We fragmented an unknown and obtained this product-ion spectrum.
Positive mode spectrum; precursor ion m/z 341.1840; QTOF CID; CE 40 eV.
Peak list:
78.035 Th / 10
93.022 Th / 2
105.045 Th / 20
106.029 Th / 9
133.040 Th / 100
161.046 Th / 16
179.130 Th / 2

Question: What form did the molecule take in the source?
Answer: [M+H]+
Question: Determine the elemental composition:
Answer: C16H20N8O
Question: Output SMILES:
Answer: CCc1nc(C2CCN(C(=O)c3cnc4c(c3)nnn4C)CC2)n[nH]1
